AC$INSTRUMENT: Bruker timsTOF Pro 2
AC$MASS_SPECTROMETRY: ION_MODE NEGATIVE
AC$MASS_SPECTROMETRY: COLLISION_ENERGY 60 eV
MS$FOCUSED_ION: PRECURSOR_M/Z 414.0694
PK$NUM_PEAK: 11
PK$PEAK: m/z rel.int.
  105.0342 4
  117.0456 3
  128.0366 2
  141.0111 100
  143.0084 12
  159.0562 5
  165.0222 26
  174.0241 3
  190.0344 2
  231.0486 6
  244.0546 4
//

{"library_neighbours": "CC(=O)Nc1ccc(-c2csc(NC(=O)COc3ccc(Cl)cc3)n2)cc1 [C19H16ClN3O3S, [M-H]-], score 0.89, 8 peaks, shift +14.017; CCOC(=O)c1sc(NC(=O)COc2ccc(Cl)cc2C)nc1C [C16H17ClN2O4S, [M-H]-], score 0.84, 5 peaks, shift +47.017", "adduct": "[M-H]-", "neutral_mass": "415.0757", "candidate_formulas": "C20H18ClN3O3S (+2.3 ppm), C19H20Cl2FNO4 (+3.2 ppm), C13H12ClF6N7 (+4.8 ppm), C17H14ClN7O4 (-7.0 ppm); 236 CHNOPSFCl formulas within 10 ppm", "formula": "C20H18ClN3O3S", "fragments": "244.0546 C12H10N3OS-, 141.0111 C7H6ClO-, 105.0342 C7H5O-", "groups": "amide, benzene ring, thiazole, aryl chloride", "smiles": "CC(=O)Nc1ccc(-c2csc(NC(=O)COc3cc(C)ccc3Cl)n2)cc1"}
